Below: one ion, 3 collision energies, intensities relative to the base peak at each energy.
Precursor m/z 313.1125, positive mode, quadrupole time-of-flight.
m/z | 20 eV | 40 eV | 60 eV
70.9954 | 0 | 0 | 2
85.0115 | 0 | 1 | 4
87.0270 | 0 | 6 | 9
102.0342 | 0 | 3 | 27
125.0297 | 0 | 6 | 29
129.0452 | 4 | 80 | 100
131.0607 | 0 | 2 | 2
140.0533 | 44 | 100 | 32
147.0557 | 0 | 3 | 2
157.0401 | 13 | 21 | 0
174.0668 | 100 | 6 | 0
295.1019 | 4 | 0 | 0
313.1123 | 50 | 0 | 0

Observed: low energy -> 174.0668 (C9H8N3O+) base peak; high energy -> 129.0452 (C8H5N2+) base peak.
{"adduct": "[M+H]+", "formula": "C16H16N4OS", "smiles": "CCc1cnc(CCNC(=O)c2nccc3cccnc23)s1"}
